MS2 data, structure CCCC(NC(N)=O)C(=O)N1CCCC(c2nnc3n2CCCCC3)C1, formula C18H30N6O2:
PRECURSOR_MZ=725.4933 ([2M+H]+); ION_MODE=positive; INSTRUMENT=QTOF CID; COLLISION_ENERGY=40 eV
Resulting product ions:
Major (over 30%): 363.2509 [C18H31N6O2+] 346.2254 [C18H28N5O2+]. Moderate (5 to 30%): 320.2450 [C17H30N5O+] 221.1770 [C12H21N4+].
